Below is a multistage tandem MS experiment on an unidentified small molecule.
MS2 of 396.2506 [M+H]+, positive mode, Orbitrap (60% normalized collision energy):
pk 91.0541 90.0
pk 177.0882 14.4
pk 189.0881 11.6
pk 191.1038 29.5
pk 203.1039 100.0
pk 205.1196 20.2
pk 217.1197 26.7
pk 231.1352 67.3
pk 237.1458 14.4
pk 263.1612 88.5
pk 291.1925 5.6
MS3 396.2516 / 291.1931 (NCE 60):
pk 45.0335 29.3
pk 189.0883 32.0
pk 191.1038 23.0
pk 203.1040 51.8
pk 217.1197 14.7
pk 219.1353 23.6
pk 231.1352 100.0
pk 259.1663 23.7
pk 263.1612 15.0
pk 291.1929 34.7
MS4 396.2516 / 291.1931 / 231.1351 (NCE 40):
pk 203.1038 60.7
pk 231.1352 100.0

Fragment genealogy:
C21H30N7O+, minus C7H7N gives C14H23N6O+, minus C3H8O gives C11H15N6+
formula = C21H29N7O
smiles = N(CCCOC)c1nc(N2CCN(Cc3ccccc3)CC2)nc2c1cnn2C
